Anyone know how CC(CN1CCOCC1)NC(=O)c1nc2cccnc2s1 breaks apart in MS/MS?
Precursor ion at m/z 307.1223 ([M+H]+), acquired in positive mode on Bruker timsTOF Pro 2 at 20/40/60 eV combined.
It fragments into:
307.1230 100
220.0548 89
162.0128 73
135.0020 17
128.1083 16
162.9974 13
137.0178 10
171.1134 8
103.0297 6
192.0603 3
110.0067 3
107.9908 3
CCS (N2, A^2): 172.8
